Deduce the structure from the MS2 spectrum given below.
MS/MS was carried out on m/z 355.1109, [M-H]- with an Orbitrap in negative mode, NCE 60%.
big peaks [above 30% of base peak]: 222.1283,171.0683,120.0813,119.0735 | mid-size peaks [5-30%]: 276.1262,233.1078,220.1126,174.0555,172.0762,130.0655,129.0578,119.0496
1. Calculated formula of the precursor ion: C19H19N2O3S-
2. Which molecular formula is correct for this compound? C19H20N2O3S
3. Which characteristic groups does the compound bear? aniline nitrogen, sulfonamide, benzene ring
4. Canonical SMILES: Cc1cc(C)cc(NS(=O)(=O)c2ccc(-c3c(C)noc3C)cc2)c1
5. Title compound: 4-(3,5-DIMETHYL-1,2-OXAZOL-4-YL)-N-(3,5-DIMETHYLPHENYL)BENZENE-1-SULFONAMIDE
